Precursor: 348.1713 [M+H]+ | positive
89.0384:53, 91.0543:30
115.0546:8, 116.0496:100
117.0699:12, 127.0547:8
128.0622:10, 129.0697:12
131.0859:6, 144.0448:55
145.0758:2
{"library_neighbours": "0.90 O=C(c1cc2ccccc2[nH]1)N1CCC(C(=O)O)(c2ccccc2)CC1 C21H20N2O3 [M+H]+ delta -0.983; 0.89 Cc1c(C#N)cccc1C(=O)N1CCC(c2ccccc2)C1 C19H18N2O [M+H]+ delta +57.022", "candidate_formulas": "C14H21N9S (-0.1 ppm), C21H21N3O2 (+1.9 ppm), C16H21F4N3O (+5.6 ppm), C10H21N9O5 (-7.3 ppm), C16H19F2N7 (-8.6 ppm); 52 CHNOPSFCl formulas within 10 ppm", "formula": "C21H21N3O2", "precursor_ion": "C21H22N3O2+", "fragments": "144.0448 C9H6NO+, 129.0697 C10H9+, 116.0496 C8H6N+, 91.0543 C7H7+, 89.0384 C7H5+", "diagnostic_ions": "91.0543 = benzyl/tropylium", "smiles": "Cc1ccc(C(=O)NCC2CC(=O)N(C)C2c2ccccc2)cc1C#N", "instrument": "Bruker timsTOF Pro 2", "collision_energy": "60 eV", "ccs": "192.8"}
